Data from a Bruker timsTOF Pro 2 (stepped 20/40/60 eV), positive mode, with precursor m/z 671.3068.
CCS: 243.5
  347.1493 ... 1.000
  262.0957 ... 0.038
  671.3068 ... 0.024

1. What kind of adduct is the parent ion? [2M+Na]+
2. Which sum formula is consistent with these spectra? C18H20N4O2
3. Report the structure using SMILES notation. NC(=O)CC1CN(C(=O)c2nn(-c3ccccc3)c3c2CCC3)C1
